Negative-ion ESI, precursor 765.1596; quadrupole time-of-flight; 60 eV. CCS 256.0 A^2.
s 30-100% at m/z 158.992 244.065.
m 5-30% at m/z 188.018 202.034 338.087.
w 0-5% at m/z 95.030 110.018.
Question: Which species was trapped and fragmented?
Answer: [2M-H]-
Question: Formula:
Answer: C17H18FNO6S
Question: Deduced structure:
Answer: COc1cccc(CN(C)S(=O)(=O)c2ccc(F)c(C(=O)O)c2)c1OC
